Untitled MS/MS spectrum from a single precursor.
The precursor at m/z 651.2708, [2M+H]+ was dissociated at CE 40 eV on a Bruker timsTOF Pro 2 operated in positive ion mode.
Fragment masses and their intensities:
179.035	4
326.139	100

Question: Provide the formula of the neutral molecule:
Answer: C19H19NO4
Question: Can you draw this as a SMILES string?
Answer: CC1Cc2ccccc2CN1C(=O)c1cccc(OCC(=O)O)c1
